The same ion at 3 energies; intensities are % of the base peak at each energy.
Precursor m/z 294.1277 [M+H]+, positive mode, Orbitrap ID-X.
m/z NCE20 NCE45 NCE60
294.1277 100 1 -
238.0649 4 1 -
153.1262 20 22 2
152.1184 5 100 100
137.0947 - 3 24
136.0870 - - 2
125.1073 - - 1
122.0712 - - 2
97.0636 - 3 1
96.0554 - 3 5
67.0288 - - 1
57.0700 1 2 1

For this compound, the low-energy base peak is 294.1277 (C14H20N3O2S+) and the high-energy base peak is 152.1184 (C8H14N3+).
Which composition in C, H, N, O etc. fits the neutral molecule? C14H19N3O2S
Compound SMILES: c1(C(C)(C)C)cc(NS(=O)(=O)c2ccccc2)n(C)n1
